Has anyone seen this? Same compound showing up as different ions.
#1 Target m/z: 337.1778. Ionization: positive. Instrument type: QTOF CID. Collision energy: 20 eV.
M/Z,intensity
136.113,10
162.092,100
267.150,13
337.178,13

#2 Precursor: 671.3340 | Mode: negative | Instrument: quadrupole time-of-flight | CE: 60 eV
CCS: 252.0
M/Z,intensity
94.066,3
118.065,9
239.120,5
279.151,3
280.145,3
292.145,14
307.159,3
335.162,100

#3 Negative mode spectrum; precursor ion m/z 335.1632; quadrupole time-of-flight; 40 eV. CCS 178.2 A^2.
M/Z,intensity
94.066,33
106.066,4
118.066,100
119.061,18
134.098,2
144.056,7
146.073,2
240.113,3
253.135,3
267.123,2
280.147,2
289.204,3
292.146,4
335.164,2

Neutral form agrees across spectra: 336.1705 from 337.1778 as [M+H]+; 336.1706 from 671.3340 as [2M-H]-; 336.1705 from 335.1632 as [M-H]-.
{"formula": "C18H20N6O", "fragments": "from the [2M-H]- precursor, 335.162 C18H19N6O-; 239.120 C15H15N2O-; 118.065 C8H8N-; 94.066 C6H8N-", "smiles": "Cc1cc(C(=O)Nc2ccc(Cc3nnn[nH]3)cc2)c(C)n1C1CC1"}
